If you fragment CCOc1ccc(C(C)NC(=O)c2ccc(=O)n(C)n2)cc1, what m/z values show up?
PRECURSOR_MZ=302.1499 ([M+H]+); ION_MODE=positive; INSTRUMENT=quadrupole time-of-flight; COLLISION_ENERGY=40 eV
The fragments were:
66.034  0.057 / 70.029  0.070 <C3H4NO+> / 83.061  0.091 <C4H7N2+> / 84.044  0.081 / 93.044  0.058 <C5H5N2+> / 94.028  0.164 <C5H4NO+> / 95.050  0.051 <C6H7O+> / 111.055  0.183 <C5H7N2O+> / 121.065  0.577 <C8H9O+> / 154.063  1.000 <C6H8N3O2+> / 155.058  0.071
CCS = 185.8
